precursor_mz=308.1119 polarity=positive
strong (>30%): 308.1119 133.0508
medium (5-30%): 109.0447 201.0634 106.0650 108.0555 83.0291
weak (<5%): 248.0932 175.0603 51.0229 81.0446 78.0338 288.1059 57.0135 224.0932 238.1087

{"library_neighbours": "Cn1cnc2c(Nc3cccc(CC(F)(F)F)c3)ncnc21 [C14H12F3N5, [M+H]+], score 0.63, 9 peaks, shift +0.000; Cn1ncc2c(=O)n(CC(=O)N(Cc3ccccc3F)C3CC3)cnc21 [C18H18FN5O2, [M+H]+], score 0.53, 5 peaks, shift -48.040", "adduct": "[M+H]+", "formula": "C14H12F3N5", "fragments": "288.1059 C14H12F2N5+; 248.0932 C14H10N5+; 175.0603 C8H8F3N+; 133.0508 C6H5N4+; 106.0650 C7H8N+", "smiles": "Cn1ncc2c(Nc3cccc(CC(F)(F)F)c3)ncnc21", "instrument": "Orbitrap ID-X, MSn scans merged into one pseudo-MS2", "collision_energy": "stepped or merged NCE 20/40/60"}
